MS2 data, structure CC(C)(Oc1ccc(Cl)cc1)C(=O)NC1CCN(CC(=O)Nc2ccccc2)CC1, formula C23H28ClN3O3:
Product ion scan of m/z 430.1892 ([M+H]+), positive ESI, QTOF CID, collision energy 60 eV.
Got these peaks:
msms:
  106.066: 100
  96.081: 78
  138.092: 62
  70.066: 51
  95.074: 49
  169.042: 43
  111.092: 40
  139.098: 39
  154.123: 30
  94.066: 29
  113.108: 28
  141.011: 24
CCS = 215.1
